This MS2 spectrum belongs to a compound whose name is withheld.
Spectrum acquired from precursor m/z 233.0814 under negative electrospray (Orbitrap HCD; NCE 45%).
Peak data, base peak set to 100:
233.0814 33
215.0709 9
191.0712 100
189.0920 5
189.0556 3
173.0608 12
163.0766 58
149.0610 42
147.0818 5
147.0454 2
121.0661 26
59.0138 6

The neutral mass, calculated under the [M-H]- assumption, is 233.0814 + 1.0073 = 234.0887 Da.
Neutral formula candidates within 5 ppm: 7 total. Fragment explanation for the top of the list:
C8H15ClN4O2 +1.4 ppm, 100%
C7H15N4O3P +2.1 ppm, 98%
C13H14O4 -2.3 ppm, 100%
Tied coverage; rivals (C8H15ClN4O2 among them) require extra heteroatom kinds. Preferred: C13H14O4, -2.3 ppm, RDBE 7.
Fragment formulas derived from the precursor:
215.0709 C13H11O3-, loss of water (H2O)
191.0712 C11H11O3-, loss of C2H2O
189.0920 C12H13O2-, loss of CO2
173.0608 C11H9O2-, loss of C2H4O2
163.0766 C10H11O2-, loss of C3H2O2
149.0610 C9H9O2-, loss of C4H4O2
121.0661 C8H9O-, loss of C5H4O3
Fragmentation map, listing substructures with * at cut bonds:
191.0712 *c1c(O)cc2c(c1C)C(=O)CC(O)C2
163.0766 *Cc1cc(O)c(C(C)=O)c(C)c1*
149.0610 *c1cc(O)c(C(C)=O)c(C)c1*
So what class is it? Benzenoids > Tetralins
The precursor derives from GTRI-02 (C13H14O4), SMILES CC(=O)c1c(O)cc2c(c1C)C(=O)CC(O)C2.
